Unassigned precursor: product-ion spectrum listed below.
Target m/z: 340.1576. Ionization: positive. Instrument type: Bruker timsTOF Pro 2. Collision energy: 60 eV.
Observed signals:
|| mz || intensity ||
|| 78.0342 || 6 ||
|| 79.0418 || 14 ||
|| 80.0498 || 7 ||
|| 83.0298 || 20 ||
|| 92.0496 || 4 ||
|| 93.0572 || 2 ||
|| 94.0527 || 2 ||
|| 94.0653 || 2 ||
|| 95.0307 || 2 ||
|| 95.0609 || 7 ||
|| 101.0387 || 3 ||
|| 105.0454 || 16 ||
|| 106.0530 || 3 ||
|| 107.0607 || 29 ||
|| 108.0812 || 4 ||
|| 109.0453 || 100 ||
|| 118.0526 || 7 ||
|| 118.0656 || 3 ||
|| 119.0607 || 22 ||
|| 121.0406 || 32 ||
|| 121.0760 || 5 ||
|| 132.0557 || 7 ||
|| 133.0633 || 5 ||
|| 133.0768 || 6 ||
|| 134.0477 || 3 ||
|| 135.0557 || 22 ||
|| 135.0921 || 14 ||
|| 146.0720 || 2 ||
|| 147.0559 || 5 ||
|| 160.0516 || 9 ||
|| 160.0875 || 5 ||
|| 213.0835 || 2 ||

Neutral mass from [M+H]+: 340.1576 - 1.0073 = 339.1503 Da.
10 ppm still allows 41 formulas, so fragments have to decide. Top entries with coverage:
C15H19F2N5O2 -1.1 ppm, 99%
C18H18FN5O +2.3 ppm, 100%
C13H21N7O2S +7.6 ppm, 99%
Equal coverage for C18H18FN5O and C15H19F2N5O2 in the MS/MS; the formula we report is C18H18FN5O (+2.3 ppm, RDBE 12).
Fragment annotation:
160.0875 C9H10N3+, loss of C9H9FN2O
147.0559 C8H7N2O+, loss of C10H12FN3
135.0921 C8H11N2+, loss of C10H8FN3O
121.0406 C6H5N2O+, loss of C12H14FN3
119.0607 C7H7N2+, loss of C11H12FN3O
109.0453 C7H6F+, loss of C11H13N5O; fluorobenzyl
95.0609 C5H7N2+, loss of C13H12FN3O
80.0498 C5H6N+, loss of C13H13FN4O
78.0342 C5H4N+, loss of C13H15FN4O
Likely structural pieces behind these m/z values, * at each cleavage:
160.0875 *c1cccc(Cn2cc(*)nn2)c1
135.0921 *N(c1cccnc1)C(C)C
121.0406 *C(=O)N(*)c1cccnc1
109.0453 *Cc1cccc(F)c1
Taken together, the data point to CC(C)N(C(=O)c1cn(Cc2cccc(F)c2)nn1)c1cccnc1 (C18H18FN5O).
